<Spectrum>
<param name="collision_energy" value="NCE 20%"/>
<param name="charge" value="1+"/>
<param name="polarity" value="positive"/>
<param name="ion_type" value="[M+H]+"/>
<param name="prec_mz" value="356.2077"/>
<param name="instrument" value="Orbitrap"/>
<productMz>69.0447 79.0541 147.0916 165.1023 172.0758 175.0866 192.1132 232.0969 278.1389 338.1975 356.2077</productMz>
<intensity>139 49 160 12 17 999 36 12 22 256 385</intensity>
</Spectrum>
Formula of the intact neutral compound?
C19H25N5O2
Compound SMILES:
Cc1nc(C2CC2)nc(C)c1C(=O)NC1CC(Cn2cccn2)CC1O
